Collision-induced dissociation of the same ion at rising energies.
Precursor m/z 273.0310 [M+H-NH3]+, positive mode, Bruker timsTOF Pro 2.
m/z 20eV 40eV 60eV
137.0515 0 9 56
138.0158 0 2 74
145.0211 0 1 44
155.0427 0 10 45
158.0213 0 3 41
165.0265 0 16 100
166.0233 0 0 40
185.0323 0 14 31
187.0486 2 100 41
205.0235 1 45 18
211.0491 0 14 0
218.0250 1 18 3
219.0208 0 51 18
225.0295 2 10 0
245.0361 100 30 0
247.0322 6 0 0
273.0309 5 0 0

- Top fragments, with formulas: 245.0361 C10H8F3N2S+, 225.0295 C10H7F2N2S+, 219.0208 C8H6F3N2S+, 218.0250 C9H7F3NS+, 205.0235 C10H6FN2S+, 187.0486 C8H6F3N2+, 185.0323 C8H4F3N2+, 158.0213 C7H3F3N+
- Identify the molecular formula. C11H10F3N3OS
- Structure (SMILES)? Cc1cc(C(F)(F)F)c(C#N)c(SC(C)C(N)=O)n1
